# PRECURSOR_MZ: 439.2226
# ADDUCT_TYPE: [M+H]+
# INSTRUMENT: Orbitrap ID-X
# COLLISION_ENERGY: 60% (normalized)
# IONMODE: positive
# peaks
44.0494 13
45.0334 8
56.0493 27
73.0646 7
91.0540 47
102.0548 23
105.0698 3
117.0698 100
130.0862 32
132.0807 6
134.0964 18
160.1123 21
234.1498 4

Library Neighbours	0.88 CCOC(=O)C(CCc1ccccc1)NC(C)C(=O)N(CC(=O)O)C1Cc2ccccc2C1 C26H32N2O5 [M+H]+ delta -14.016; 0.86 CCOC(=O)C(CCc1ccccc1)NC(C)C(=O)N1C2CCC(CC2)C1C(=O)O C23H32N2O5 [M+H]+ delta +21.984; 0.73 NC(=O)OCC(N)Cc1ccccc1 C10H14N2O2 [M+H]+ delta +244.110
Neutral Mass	438.2155
Formula	C25H30N2O5
Fragments	130.0862 C6H12NO2+, 117.0698 C9H9+, 91.0540 C7H7+
Diagnostic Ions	91.0540 = benzyl/tropylium
Class	Carboxylic acids and derivatives / Amino acids, peptides, and analogues
Name	quinapril
Smiles	CCOC(=O)C(CCc1ccccc1)NC(C)C(=O)N1Cc2ccccc2CC1C(=O)O
